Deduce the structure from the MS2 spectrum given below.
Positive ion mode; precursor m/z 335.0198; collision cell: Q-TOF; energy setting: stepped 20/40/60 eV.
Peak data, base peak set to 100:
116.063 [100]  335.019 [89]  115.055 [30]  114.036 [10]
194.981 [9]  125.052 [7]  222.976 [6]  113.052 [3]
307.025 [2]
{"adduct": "[M+H]+", "neutral_mass": "334.0117", "formula": "C15H12BrFN2O", "rdbe": "10", "groups": "amide, benzene ring, pyridine, aryl fluoride, aryl bromide", "smiles": "O=C(Nc1ccncc1F)C1(c2cccc(Br)c2)CC1"}
